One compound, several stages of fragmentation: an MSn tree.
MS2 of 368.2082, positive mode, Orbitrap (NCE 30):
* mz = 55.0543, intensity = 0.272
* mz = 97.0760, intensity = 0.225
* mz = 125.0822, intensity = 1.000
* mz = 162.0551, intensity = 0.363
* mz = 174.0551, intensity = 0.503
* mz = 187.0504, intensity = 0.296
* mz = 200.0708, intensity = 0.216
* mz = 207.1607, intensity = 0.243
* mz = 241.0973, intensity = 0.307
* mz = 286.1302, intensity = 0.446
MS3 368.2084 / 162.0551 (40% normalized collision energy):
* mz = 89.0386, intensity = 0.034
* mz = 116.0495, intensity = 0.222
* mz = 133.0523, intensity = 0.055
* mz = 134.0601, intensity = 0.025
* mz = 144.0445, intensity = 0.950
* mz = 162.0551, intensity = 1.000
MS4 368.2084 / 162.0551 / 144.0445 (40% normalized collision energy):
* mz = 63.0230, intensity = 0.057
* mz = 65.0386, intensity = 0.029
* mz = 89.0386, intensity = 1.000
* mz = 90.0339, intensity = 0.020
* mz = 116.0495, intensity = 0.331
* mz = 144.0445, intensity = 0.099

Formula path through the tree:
C20H26N5O2+, minus C11H18N4 gives C9H8NO2+, minus H2O gives C9H6NO+
- Which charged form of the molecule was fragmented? [M+H]+
- Anyone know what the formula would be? C20H25N5O2
- Proposed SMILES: O=c1ccc2cc(OCCCCc3nnnn3C3CCCCC3)ccc2[nH]1
- Which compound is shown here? 3,4-Dehydro Cilostazol
